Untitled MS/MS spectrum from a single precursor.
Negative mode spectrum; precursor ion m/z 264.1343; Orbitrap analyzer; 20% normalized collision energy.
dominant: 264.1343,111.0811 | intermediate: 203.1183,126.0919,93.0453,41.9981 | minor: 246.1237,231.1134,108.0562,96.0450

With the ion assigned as [M-H]-, the free molecule has mass 264.1343 + 1.0073 = 265.1416.
How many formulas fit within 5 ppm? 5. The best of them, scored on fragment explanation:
C7H20N7O2P -0.1 ppm, 92%
C8H20ClN7O -0.8 ppm, 79%
C13H19N3O3 -4.0 ppm, 100%
Best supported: C13H19N3O3, mass error -4.0 ppm, RDBE 6.
Product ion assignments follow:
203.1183 C12H15N2O-, loss of CH3NO2
126.0919 C7H12NO-, loss of C6H6N2O2
111.0811 C7H11O-, loss of C6H7N3O2
93.0453 C5H5N2-, loss of C8H13NO3
41.9981 CNO-, loss of C12H18N2O2; cyanate
The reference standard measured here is pyroxamide, C13H19N3O3, O=C(CCCCCCC(=O)Nc1cccnc1)NO.
